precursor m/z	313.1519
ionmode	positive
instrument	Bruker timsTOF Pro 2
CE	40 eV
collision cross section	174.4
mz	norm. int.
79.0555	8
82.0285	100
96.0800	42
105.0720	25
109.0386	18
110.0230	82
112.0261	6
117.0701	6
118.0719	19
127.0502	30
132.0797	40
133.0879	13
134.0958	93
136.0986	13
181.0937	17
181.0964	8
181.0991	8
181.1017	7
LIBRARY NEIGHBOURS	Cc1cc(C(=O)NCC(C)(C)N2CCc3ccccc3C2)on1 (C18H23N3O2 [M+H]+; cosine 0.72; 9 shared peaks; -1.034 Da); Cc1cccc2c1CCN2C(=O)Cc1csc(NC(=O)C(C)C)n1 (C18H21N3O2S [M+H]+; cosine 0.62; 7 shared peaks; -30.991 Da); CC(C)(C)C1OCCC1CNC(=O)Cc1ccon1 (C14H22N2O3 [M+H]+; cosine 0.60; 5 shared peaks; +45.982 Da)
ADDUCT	[M+Na]+
FORMULA	C16H22N2O3
FRAGMENTS	134.0958 C9H12N+; 132.0797 C9H10N+; 110.0230 C5H4NO2+; 96.0800 C6H10N+; 82.0285 C4H4NO+
NAME	1-{[ethyl(phenyl)carbamoyl]methyl}piperidine-2-carboxylic acid
SMILES	CCN(C(=O)CN1CCCCC1C(=O)O)c1ccccc1
